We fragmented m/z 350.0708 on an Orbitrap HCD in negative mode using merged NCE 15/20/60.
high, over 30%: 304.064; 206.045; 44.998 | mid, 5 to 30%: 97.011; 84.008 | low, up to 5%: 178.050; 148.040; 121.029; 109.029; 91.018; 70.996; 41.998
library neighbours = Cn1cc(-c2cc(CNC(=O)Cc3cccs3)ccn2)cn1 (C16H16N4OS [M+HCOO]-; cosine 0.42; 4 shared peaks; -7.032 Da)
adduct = [M+HCOO]-
formula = C15H15NO4S
groups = amide, alcohol, benzene ring, thiophene
smiles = Cc1ccsc1C(O)CNC(=O)c1ccc2c(c1)OCO2
